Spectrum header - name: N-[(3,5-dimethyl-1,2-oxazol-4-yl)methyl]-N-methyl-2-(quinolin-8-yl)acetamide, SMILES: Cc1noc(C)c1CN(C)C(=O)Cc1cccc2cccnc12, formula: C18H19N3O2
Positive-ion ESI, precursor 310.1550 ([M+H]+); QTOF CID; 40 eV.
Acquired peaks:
strong (>30%): 142.066 [C10H8N+]
medium (5-30%): 68.049 [C4H6N+] 110.060 [C6H8NO+] 170.061 [C11H8NO+]
CCS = 167.9
